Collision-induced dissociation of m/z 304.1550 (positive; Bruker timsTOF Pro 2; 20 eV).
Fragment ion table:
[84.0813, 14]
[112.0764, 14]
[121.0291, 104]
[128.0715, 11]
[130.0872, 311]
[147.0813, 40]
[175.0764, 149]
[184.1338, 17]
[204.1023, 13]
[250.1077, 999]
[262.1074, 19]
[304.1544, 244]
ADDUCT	[M+H]+
FORMULA	C17H21NO4
RDBE	8
GROUPS	carboxylic acid; amide; benzene ring; pyrrolidine
SMILES	CC1(C(=O)O)CCN(C(=O)c2ccccc2OCC2CC2)C1
